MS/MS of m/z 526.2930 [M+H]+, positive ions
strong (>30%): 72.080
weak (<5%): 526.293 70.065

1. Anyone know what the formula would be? C30H35N7O2
2. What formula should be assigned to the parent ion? C30H36N7O2+
3. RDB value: 17
4. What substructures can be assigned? amide, methoxy, tertiary amine, aniline nitrogen, benzene ring, indole, pyrimidine
5. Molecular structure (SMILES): C=CC(=O)Nc1cc(Nc2nccc(-c3cn(C4CC4)c4ccccc34)n2)c(OC)cc1N(C)CCN(C)C
6. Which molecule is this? Almonertinib
7. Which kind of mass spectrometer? Orbitrap ID-X
8. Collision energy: 30% (normalized)
